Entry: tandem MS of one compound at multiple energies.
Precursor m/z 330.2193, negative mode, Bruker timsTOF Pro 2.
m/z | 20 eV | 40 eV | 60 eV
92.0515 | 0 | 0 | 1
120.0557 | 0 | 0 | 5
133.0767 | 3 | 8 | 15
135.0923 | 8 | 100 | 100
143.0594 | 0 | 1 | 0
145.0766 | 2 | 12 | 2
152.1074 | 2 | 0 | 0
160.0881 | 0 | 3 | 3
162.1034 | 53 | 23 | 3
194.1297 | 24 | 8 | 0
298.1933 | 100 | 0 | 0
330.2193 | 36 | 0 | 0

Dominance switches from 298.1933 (C18H24N3O-) to 135.0923 (C8H11N2-) across the collision energy range.
ADDUCT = [M-H]-
FORMULA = C19H29N3O2
SMILES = COC1CC(c2nc(C)c(C)[nH]2)N(C(=O)C=C2CCC(C)CC2)C1
NAME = 1-[(2S,4R)-2-(4,5-dimethyl-1H-imidazol-2-yl)-4-methoxypyrrolidin-1-yl]-2-(4-methylcyclohexylidene)ethan-1-one
